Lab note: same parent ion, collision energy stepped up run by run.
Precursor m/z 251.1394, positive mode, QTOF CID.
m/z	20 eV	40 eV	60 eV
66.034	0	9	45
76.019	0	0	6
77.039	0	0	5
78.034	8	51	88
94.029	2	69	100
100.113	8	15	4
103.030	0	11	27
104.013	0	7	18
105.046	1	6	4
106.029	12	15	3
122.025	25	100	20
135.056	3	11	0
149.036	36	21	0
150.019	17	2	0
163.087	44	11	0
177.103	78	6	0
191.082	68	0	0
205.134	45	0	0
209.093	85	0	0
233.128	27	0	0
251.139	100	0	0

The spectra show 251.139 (C13H19N2O3+) as the strongest signal at low energy, with 94.029 (C5H4NO+) taking its place at high energy.
How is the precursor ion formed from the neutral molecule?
[M+H]+
Which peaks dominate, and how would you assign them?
233.128 C13H17N2O2+; 209.093 C10H13N2O3+; 205.134 C12H17N2O+; 191.082 C10H11N2O2+; 177.103 C10H13N2O+; 163.087 C9H11N2O+; 150.019 C7H4NO3+; 149.036 C7H5N2O2+
Formula:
C13H18N2O3
Output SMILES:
N(CCC)(CCC)C(=O)c1cccc(C(=O)O)n1
